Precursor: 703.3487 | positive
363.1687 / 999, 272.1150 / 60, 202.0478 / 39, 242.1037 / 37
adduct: [2M+Na]+
formula: C20H24N2O3
precursor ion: C40H48N4NaO6+
groups: amide, tertiary amine, benzene ring, morpholine
smiles: CN1CCOC(C(=O)NCc2ccccc2OCc2ccccc2)C1
instrument: Bruker timsTOF Pro 2
collision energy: 40 eV
ccs: 259.6
